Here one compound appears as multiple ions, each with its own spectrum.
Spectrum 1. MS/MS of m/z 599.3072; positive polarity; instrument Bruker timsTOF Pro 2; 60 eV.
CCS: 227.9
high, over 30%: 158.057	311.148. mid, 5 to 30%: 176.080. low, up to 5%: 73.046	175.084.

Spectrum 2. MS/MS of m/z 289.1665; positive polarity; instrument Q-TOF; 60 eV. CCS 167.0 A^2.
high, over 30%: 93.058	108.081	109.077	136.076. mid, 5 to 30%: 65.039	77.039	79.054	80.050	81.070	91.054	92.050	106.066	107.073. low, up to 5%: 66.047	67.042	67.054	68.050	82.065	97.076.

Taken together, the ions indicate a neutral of 288.1590 from 599.3072 as [2M+Na]+, 288.1592 from 289.1665 as [M+H]+.
{"formula": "C15H20N4O2", "fragments": "from the [2M+Na]+ precursor, 311.148 C15H20N4NaO2+, 176.080 C7H11N3NaO+, 175.084 C8H12N2NaO+, 158.057 C8H9NNaO+", "smiles": "Cc1cc(C)n(CC(=O)NCc2c(C)cc(C)[nH]c2=O)n1"}
